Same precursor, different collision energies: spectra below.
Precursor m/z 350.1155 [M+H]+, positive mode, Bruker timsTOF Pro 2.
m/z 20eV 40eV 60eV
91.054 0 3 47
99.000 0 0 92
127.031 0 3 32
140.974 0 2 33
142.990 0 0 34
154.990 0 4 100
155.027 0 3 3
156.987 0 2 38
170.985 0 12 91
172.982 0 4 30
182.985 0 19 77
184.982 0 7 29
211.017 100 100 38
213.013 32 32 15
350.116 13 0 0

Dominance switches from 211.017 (C10H8ClO3+) to 154.990 (C7H4ClO2+) across the collision energy range.
FORMULA: C18H20ClNO4
SMILES: C#CC(NC(=O)c1cc(Cl)c2c(c1)OCCCO2)C1CCOCC1
